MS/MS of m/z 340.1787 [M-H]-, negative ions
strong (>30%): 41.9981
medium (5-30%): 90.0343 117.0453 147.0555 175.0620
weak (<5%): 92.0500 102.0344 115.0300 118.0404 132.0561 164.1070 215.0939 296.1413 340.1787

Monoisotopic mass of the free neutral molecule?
341.1852
Elemental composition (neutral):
C18H23N5O2
Assigned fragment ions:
175.0620 C8H7N4O-, 147.0555 C8H7N2O-, 117.0453 C7H5N2-, 90.0343 C6H4N-, 41.9981 CNO-
Which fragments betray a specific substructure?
41.9981 = cyanate
Unsaturation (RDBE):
10
Functional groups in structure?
amide; lactam; benzene ring
Annotation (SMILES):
Cn1nnc2cc(C(=O)NC3CC(=O)N(C4CCCCC4)C3)ccc21
Name:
N-(1-cyclohexyl-5-oxopyrrolidin-3-yl)-1-methyl-1H-1,2,3-benzotriazole-5-carboxamide
Instrument:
Orbitrap ID-X
Which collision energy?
NCE 45%
